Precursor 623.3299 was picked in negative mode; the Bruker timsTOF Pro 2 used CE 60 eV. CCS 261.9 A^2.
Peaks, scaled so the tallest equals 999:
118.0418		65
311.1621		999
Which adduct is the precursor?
[2M-H]-
Uncharged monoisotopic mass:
312.1699
Calculated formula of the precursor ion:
C32H39N12O2-
Exercise: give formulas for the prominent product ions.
311.1621 C16H19N6O-, 118.0418 C6H4N3-
m/z 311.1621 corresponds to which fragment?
C16H19N6O-
Formula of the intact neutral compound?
C16H20N6O
Calc. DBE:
10
What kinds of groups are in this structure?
amide, benzene ring, pyrazole
What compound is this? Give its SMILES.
Cn1nc(CC(C)(C)C)cc1NC(=O)c1ccc2[nH]nnc2c1
